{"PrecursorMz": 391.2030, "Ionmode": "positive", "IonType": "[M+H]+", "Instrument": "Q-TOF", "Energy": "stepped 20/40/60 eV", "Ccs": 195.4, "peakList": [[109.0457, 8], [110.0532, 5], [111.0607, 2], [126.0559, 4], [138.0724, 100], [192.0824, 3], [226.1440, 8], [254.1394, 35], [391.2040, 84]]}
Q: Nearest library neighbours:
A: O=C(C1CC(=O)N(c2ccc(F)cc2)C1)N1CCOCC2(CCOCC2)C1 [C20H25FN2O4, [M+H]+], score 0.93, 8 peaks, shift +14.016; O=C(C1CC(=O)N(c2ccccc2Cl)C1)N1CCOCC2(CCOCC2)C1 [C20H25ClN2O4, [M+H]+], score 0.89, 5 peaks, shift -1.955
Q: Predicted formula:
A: C21H27FN2O4
Q: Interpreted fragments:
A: 254.1394 C13H20NO4+; 226.1440 C12H20NO3+; 192.0824 C11H11FNO+; 138.0724 C8H9FN+; 110.0532 C7H7F+; 109.0457 C7H6F+
Q: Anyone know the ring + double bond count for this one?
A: 9
Q: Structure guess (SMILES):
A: Cc1ccc(N2CC(C(=O)N3CCOCC4(CCOCC4)C3)CC2=O)cc1F
Q: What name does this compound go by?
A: 4-{3,8-dioxa-11-azaspiro[5.6]dodecane-11-carbonyl}-1-(3-fluoro-4-methylphenyl)pyrrolidin-2-one
